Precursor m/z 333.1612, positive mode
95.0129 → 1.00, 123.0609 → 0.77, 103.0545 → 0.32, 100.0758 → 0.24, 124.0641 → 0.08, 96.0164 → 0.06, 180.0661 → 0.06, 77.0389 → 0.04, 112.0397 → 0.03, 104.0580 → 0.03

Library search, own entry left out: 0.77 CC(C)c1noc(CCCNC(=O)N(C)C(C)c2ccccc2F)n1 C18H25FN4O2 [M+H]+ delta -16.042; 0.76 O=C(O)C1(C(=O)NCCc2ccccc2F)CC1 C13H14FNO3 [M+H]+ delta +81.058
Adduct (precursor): [M+H]+
Elemental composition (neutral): C18H21FN2O3
Formula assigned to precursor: C18H22FN2O3+
Annotation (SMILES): CC(c1ccc(F)cc1)N(C)C(=O)CCCNC(=O)c1ccco1
Which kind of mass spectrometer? Bruker timsTOF Pro 2
CE: 40 eV
Collision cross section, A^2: 178.9
